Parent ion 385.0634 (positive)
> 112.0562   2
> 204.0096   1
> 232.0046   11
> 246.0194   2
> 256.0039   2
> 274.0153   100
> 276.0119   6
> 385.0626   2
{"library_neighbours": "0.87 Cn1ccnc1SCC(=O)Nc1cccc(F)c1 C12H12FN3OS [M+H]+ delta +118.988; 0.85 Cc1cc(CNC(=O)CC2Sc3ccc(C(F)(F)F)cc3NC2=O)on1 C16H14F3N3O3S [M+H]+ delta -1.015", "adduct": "[M+H]+", "candidate_formulas": "C17H12F4N2O2S (+1.5 ppm), C9H16F3N2O9P (+4.1 ppm), C16H14F2N2O5S (-7.9 ppm); 212 CHNOPSFCl formulas within 10 ppm", "formula": "C17H12F4N2O2S", "fragments": "276.0119 C16H6NO2S+, 274.0153 C11H7F3NO2S+", "groups": "amide, lactam, thioether, benzene ring, trifluoromethyl, aryl fluoride", "smiles": "O=C(CC1Sc2ccc(C(F)(F)F)cc2NC1=O)Nc1ccc(F)cc1", "instrument": "Bruker timsTOF Pro 2", "collision_energy": "20 eV", "ccs": "185.6"}
